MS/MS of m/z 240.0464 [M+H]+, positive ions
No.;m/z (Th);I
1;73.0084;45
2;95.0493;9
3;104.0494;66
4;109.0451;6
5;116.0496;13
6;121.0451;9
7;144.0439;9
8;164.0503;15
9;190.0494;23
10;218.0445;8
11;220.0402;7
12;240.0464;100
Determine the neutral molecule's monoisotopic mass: 239.0394. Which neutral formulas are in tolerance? C7H6FN7S (+0.8 ppm), C11H7F2NO3 (-1.2 ppm), C6H8ClF2N5O (+2.4 ppm), C6H13N3O3S2 (-3.0 ppm); 10 CHNOPSFCl formulas within 5 ppm. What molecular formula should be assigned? C11H7F2NO3. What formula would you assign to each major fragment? 220.0402 C11H7FNO3+; 190.0494 C10H8NO3+; 144.0439 C9H6NO+; 116.0496 C8H6N+. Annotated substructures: carboxylic acid; benzene ring. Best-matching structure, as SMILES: O=C(O)c1oc(-c2ccccc2)nc1C(F)F. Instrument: Orbitrap ID-X. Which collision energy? merged NCE 20/30/60.
